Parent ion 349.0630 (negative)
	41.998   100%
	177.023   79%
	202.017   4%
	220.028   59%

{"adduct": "[M+Cl]-", "neutral_mass": "314.0934", "candidate_formulas": "C16H15ClN4O (+0.5 ppm), C19H16F2S (-1.5 ppm), C7H16F5N4O2P (+1.6 ppm); 29 CHNOPSFCl formulas within 5 ppm", "formula": "C16H15ClN4O", "fragments": "220.028 C10H7ClN3O-; 202.017 C10H5ClN3-; 177.023 C9H6ClN2-; 41.998 CNO-", "rdbe": "11", "smiles": "CC(NC(=O)c1cn[nH]c1-c1cccc(Cl)c1)c1ccc[nH]1", "instrument": "Orbitrap ID-X", "collision_energy": "NCE 60%"}
